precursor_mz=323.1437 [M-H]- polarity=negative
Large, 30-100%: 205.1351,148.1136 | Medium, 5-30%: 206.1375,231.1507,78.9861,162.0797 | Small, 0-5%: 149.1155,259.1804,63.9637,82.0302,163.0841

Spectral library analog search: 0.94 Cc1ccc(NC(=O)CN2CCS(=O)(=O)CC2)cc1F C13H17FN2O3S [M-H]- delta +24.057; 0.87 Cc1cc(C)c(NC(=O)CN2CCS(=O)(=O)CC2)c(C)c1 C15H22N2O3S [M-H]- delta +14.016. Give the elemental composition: C16H24N2O3S. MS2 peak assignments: 231.1507 C14H19N2O-, 205.1351 C12H17N2O-, 148.1136 C10H14N-. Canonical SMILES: CCCCc1ccc(NC(=O)CN2CCS(=O)(=O)CC2)cc1. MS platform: Bruker timsTOF Pro 2. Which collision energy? 40 eV. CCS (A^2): 185.9.
